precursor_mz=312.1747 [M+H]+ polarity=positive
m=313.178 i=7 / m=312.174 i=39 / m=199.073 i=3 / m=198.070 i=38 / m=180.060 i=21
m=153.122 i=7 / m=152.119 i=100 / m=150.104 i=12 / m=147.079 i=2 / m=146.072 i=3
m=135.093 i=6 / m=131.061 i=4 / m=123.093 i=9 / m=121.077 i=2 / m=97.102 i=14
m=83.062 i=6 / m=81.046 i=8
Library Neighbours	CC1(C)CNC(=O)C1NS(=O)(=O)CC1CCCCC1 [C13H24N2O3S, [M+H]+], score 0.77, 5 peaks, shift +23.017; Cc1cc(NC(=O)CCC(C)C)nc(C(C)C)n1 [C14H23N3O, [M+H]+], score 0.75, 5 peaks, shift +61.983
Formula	C15H25N3O2S
Fragments	198.070 C8H12N3OS+; 180.060 C8H10N3S+; 152.119 C8H14N3+; 150.104 C8H12N3+; 123.093 C7H11N2+; 97.102 C7H13+; 83.062 C4H7N2+; 81.046 C4H5N2+
Name	1-[(1,3-dimethylcyclobutyl)methanesulfonyl]-3-(1H-pyrazol-5-yl)piperidine
Smiles	S(=O)(=O)(CC1(C)CC(C)C1)N1CCCC(c2ccn[nH]2)C1
Instrument	Bruker timsTOF Pro 2
Collision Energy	20/40/60 eV combined
Ccs	175.1
